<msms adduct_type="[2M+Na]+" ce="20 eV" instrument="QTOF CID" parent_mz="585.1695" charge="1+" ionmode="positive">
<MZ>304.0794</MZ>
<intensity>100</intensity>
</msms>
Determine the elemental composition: C13H15NO6
Determine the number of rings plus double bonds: 7
